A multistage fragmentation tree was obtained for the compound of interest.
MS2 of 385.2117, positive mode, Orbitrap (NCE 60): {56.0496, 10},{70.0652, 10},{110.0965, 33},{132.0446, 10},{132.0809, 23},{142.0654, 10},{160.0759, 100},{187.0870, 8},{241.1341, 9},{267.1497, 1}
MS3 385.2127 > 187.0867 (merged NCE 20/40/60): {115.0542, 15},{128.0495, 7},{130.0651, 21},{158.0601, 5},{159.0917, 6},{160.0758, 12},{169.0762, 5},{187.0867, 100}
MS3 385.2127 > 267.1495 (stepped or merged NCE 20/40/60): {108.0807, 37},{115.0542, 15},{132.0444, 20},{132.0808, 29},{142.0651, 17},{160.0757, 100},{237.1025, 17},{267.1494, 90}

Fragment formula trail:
C22H29N2O4+ -(C11H18O3)-> C11H11N2O+
C22H29N2O4+ -(C5H10O3)-> C17H19N2O+
What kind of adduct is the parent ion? [M+H]+. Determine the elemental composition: C22H28N2O4. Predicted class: Organoheterocyclic compounds / Indolizidines. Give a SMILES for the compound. CCC1CN2CCC3(C(=O)Nc4ccccc43)C2CC1C(=COC)C(=O)OC. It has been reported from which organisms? Uncaria rhynchophylla, Uncaria tomentosa, Uncaria attenuata, Mitragyna speciosa and others.
